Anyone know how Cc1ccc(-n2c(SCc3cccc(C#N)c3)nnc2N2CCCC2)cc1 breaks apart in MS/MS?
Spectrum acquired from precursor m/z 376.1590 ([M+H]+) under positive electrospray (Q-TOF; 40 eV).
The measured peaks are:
strong (30-100%): 260.1093,259.1018,232.0782
medium (5-30%): 376.1583,231.0705,187.1240,164.0413,70.0654
CCS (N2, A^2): 188.8
